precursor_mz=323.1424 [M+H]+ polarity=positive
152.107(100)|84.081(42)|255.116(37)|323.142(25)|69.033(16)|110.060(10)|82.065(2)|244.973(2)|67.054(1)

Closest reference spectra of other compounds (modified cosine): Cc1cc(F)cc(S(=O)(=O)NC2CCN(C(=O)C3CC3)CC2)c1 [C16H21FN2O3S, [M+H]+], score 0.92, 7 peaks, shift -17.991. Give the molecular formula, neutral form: C16H22N2O3S. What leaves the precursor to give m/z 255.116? C4H4O. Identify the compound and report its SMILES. Cc1ccccc1S(=O)(=O)NC1CCN(C(=O)C2CC2)CC1. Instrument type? Orbitrap ID-X. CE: NCE 20.
